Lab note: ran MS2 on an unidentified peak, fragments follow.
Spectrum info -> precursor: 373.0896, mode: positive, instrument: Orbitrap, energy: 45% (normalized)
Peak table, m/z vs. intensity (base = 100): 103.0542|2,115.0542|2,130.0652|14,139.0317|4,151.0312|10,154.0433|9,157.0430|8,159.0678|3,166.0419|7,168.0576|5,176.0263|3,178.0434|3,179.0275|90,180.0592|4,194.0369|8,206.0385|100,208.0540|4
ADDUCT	[M+H]+
NEUTRAL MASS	372.0812
PRECURSOR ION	C18H18ClN4OS+
FRAGMENTS	206.0385 C9H8N3OS+; 194.0369 C10H9ClNO+; 166.0419 C9H9ClN+; 151.0312 C9H8Cl+; 130.0652 C9H8N+
FORMULA	C18H17ClN4OS
RDBE	12
GROUPS	amide, benzene ring, pyrazole, thiazole, aryl chloride
SMILES	CCc1csc(-n2cc(C(=O)N3CCc4c(Cl)cccc4C3)cn2)n1
